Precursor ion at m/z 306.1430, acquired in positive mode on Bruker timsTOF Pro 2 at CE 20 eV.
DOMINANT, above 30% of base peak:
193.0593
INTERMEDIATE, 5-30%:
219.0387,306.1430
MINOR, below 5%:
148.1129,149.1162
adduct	[M+H]+
neutral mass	305.1351
candidate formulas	C15H22ClF2NO (-0.2 ppm), C10H19F4N3O3 (-1.7 ppm), C13H18F3N3O2 (+2.0 ppm), C12H24N3O2PS (+10.0 ppm); 26 CHNOPSFCl formulas within 10 ppm
formula	C13H18F3N3O2
name	3-(pentan-3-yl)-1-[2-(2,2,2-trifluoroethoxy)pyridin-4-yl]urea
smiles	CCC(CC)NC(=O)Nc1ccnc(OCC(F)(F)F)c1
